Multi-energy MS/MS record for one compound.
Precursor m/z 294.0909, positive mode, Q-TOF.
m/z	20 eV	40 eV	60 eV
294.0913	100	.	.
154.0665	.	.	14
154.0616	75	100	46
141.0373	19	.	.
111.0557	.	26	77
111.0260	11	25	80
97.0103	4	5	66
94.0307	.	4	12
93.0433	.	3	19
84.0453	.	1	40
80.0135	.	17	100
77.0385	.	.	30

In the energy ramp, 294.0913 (C13H16N3O3S+) starts as the base peak and 80.0135 (C4H2NO+) ends as it.
Adduct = [M+H]+
Fragments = 154.0616 C6H8N3O2+; 141.0373 C7H9OS+; 111.0557 C5H7N2O+; 111.0260 C6H7S+; 97.0103 C5H5S+; 93.0433 C5H5N2+; 84.0453 C4H6NO+; 80.0135 C4H2NO+
Formula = C13H15N3O3S
Smiles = Cn1nc(C(=O)NC(CCO)c2cccs2)ccc1=O
